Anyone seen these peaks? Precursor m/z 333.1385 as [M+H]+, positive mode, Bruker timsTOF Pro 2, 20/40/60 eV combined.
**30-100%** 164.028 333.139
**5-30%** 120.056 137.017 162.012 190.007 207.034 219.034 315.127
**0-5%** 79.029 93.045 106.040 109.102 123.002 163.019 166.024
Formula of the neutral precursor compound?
C16H20N4O2S
Structure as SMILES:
c1(-c2ncccn2)ncc(C(=O)NCC2(C)CCCCC2O)s1
